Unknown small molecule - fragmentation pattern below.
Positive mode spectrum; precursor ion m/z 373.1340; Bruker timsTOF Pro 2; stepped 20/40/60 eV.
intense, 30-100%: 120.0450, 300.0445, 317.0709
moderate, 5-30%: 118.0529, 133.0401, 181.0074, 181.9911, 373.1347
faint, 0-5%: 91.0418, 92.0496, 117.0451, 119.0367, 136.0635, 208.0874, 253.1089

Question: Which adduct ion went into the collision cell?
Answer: [M+H]+
Question: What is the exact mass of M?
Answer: 372.1256
Question: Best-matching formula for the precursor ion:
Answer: C18H21N4O3S+
Question: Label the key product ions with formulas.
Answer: 317.0709 C14H13N4O3S+, 300.0445 C14H10N3O3S+, 133.0401 C7H5N2O+, 120.0450 C7H6NO+, 118.0529 C7H6N2+
Question: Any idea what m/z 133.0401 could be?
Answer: C7H5N2O+
Question: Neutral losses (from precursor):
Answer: C4H8 (butene) to 317.0709
Question: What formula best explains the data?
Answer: C18H20N4O3S
Question: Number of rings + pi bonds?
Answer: 11
Question: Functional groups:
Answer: amide, aniline nitrogen, sulfonamide, benzene ring, pyridine
Question: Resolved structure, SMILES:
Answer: CC(C)(C)NC(=O)c1ccc(NS(=O)(=O)c2c[nH]c3ncccc23)cc1
